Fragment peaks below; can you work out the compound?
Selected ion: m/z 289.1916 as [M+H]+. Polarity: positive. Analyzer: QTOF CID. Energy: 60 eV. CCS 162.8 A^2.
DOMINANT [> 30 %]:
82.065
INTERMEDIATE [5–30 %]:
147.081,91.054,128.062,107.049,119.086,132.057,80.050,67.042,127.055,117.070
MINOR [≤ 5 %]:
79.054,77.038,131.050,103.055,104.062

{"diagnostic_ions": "107.049 = hydroxybenzyl, 91.054 = benzyl/tropylium", "formula": "C17H24N2O2", "rdbe": "7", "name": "N-[2-(2,3-dihydro-1-benzofuran-5-yl)ethyl]-3-(pyrrolidin-3-yl)propanamide", "smiles": "O=C(CCC1CCNC1)NCCc1ccc2c(c1)CCO2"}
